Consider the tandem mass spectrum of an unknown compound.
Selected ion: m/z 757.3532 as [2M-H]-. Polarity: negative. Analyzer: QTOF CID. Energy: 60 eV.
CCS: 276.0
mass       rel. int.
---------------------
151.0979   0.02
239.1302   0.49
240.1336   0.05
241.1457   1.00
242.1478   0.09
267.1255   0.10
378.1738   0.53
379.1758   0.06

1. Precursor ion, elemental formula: C42H43F2N10O2-
2. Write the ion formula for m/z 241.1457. C14H17N4-
3. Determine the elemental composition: C21H22FN5O
4. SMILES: N(C(=O)C(c1ccccc1)N1CCC(c2nnc[nH]2)CC1)c1ccc(F)cc1
5. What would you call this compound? N-(4-fluorophenyl)-2-phenyl-2-[4-(4H-1,2,4-triazol-3-yl)piperidin-1-yl]acetamide
